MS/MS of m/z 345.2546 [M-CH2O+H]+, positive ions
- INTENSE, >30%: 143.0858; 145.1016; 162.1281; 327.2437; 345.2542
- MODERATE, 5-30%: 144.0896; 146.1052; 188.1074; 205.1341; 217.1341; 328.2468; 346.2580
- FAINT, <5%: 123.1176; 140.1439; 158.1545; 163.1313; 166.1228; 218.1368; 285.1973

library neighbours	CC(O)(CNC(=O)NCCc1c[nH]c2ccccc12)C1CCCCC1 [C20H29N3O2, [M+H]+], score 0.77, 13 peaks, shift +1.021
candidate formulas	C20H39O4P (-1.9 ppm), C22H34N2O3 (+2.5 ppm), C19H38N2O3S (-6.5 ppm), C19H36ClFN4 (-9.0 ppm), C18H30N8O (+9.7 ppm); 21 CHNOPSFCl formulas within 10 ppm
formula	C22H34N2O3
fragments	327.2437 C21H31N2O+; 285.1973 C18H25N2O+; 217.1341 C13H17N2O+; 205.1341 C12H17N2O+; 188.1074 C12H14NO+; 162.1281 C11H16N+; 145.1016 C11H13+; 143.0858 C11H11+
neutral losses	H2O (water) to 327.2437
smiles	Cc1ccccc1C1(CNC(=O)N2CCC(OCC(C)C)C2)CCOCC1
instrument	Bruker timsTOF Pro 2
collision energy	20 eV
ccs	192.8
